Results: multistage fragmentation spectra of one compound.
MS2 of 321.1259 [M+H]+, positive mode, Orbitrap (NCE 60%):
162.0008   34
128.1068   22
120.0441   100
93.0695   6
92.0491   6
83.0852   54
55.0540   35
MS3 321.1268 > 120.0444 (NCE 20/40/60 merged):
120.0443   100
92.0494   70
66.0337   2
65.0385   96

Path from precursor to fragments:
C16H21N2O3S+ -(C9H15NO2S)-> C7H6NO+
Determine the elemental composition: C16H20N2O3S. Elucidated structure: COC(=O)c1ccccc1NC(=S)NC(=O)C1CCCCC1.
